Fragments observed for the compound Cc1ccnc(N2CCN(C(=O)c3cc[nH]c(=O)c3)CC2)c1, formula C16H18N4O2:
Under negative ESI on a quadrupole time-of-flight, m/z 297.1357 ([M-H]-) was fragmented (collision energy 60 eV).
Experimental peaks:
MAJOR (> 30 %): 94.030
MODERATE (5–30 %): 93.023 107.059 107.063 119.026 161.033
MINOR (≤ 5 %): 106.030 107.035 122.072 136.040 183.010
Ion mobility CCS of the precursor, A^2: 183.5
